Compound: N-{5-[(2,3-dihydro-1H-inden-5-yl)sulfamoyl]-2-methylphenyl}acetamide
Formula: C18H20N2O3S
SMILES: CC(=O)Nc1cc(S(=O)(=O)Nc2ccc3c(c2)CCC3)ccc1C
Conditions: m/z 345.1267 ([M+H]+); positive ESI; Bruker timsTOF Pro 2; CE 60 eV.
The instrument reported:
105.0700	5
106.0650	4
115.0547	6
117.0574	8
130.0655	2
132.0811	100
Collision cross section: 171.8
